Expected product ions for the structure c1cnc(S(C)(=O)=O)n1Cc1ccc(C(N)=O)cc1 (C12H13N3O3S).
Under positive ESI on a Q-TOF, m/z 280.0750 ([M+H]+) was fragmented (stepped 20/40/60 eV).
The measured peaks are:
(77.0387; 10)|(79.0540; 7)|(90.0461; 2)|(106.0654; 100)|(134.0605; 88)|(280.0748; 4)
Ion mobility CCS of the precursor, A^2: 162.8
